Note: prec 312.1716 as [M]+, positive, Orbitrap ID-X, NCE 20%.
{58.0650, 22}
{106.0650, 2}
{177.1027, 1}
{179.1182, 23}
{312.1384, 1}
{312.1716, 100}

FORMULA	C18H22N3O2+
FRAGMENTS	179.1182 C10H15N2O+, 58.0650 C3H8N+
SMILES	c1cccc(NC(=O)C[N+](C)(C)CC(=O)Nc2ccccc2)c1
NAME	Carcainium
